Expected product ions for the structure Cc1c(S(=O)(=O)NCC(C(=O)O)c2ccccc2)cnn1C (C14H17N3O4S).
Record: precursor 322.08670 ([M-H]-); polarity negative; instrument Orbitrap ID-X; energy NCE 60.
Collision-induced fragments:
s, 30-100%: 77.96494 [NO2S-], 95.06093 [C5H7N2-] | m, 5-30%: 78.97279 [HNO2S-], 174.03358 [C5H8N3O2S-]
